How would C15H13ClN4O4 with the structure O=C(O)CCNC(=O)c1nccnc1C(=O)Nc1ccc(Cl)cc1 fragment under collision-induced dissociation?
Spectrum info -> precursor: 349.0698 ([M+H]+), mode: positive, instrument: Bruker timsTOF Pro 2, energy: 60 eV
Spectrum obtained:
{79.0301, 999}; {111.0008, 94} <C6H4Cl+>; {126.0111, 467} <C6H5ClN+>; {150.0304, 92} <C6H4N3O2+>; {154.0058, 98} <C7H5ClNO+>; {162.0307, 572}; {163.0063, 108}; {169.0647, 248}; {177.0216, 85}; {197.0581, 78}; {204.0330, 104} <C10H7ClN3+>; {214.0167, 73} <C11H5ClN3+>
CCS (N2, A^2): 181.6
